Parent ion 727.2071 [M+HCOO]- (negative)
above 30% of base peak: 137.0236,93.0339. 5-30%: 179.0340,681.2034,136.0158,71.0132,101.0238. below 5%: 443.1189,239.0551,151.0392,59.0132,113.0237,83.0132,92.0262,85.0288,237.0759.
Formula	C31H38O17
Fragments	179.0340 C9H7O4-; 137.0236 C7H5O3-; 93.0339 C6H5O-
Class	Hydroxycinnamic acids and derivatives
Smiles	COc1cc(C=CC(=O)OC2C(O)C(CO)OC2(CO)OC2OC(COC(=O)c3ccc(O)cc3)C(O)C(O)C2O)cc(OC)c1OC
Name	Tenuifoliside A
Instrument	Orbitrap ID-X
Collision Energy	merged NCE 15/20/60
